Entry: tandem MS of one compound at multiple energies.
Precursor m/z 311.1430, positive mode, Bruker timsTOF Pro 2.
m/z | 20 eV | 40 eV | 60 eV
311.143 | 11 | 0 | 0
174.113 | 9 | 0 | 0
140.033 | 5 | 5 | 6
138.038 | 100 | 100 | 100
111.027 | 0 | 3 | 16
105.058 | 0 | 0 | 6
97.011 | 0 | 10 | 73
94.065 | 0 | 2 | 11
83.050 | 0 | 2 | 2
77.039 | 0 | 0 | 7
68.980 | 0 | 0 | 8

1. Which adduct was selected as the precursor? [M+H]+
2. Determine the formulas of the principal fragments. 138.038 C7H8NS+; 94.065 C6H8N+
3. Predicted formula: C15H22N2O3S
4. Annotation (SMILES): C1Cc2nc(CN(CC(=O)OC)C3CCOCC3)sc2C1
5. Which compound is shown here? methyl 2-[({4H,5H,6H-cyclopenta[d][1,3]thiazol-2-yl}methyl)(oxan-4-yl)amino]acetate
